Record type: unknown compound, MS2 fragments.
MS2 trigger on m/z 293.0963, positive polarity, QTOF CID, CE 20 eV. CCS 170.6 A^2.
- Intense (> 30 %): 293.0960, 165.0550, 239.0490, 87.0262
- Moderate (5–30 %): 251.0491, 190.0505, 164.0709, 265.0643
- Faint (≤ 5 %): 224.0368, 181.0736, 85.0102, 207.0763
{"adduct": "[M+H]+", "formula": "C14H16N2O3S", "smiles": "C=CCCSc1nnc(-c2ccc(OC)c(OC)c2)o1"}
